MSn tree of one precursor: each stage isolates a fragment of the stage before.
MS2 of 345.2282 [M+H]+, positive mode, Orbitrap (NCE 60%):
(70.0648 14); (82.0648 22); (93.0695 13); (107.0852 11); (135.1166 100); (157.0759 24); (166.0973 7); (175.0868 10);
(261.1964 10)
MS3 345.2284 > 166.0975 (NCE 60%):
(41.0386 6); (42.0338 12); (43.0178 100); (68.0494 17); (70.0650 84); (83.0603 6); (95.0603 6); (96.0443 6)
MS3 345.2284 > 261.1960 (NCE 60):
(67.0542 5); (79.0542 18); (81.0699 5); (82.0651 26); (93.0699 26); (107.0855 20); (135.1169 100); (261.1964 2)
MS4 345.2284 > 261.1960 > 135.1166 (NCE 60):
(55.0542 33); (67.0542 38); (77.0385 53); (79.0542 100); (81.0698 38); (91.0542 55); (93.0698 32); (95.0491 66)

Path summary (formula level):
C19H29N4O2+ -(C11H17NO)-> C8H12N3O+
C19H29N4O2+ -(C3H4N2O)-> C16H25N2O+ -(C6H10N2O)-> C10H15+
Q: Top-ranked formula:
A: C19H28N4O2
Q: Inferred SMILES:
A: Cc1nc(C2CCCN2CC(=O)NC2C3CC4CC(C3)CC2C4)no1
